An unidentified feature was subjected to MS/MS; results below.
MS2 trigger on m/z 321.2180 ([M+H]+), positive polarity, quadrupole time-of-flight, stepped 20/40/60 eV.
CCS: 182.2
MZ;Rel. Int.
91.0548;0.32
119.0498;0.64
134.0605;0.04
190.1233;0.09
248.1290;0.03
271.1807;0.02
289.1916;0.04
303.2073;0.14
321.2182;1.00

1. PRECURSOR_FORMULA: C18H29N2O3+
2. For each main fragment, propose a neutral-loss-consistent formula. 303.2073 C18H27N2O2+, 289.1916 C17H25N2O2+, 190.1233 C12H16NO+, 119.0498 C8H7O+, 91.0548 C7H7+
3. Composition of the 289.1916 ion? C17H25N2O2+
4. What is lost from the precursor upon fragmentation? H2O (water) to 303.2073; CH4O (methanol) to 289.1916
5. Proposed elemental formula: C18H28N2O3
6. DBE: 6
7. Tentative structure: COC1CC(CO)N(Cc2cccc(C(=O)NCC(C)C)c2)C1
